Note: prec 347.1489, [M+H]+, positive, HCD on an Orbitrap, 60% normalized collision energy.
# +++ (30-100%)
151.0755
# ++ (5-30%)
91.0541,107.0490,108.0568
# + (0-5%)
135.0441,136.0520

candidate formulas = C19H22O6 (0.0 ppm), C17H22ClF3N2 (-2.1 ppm), C13H23N4O5P (+2.9 ppm), C16H14N10 (+3.9 ppm), C12H20ClFN8O (-4.7 ppm); 38 CHNOPSFCl formulas within 5 ppm
formula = C19H22O6
diagnostic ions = 135.0441 = methylenedioxybenzyl or methoxybenzoyl, 107.0490 = hydroxybenzyl, 91.0541 = benzyl/tropylium
rdbe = 9
class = Linear 1,3-diarylpropanoids / Chalcones and dihydrochalcones
np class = Shikimates and Phenylpropanoids; Flavonoids; Chalcones
groups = ketone, phenol, methoxy, benzene ring
name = 3-(3,4-dimethoxyphenyl)-1-(2-hydroxy-4,6-dimethoxyphenyl)propan-1-one
smiles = COc1cc(O)c(C(=O)CCc2ccc(OC)c(OC)c2)c(OC)c1
reported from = Garcinia nervosa
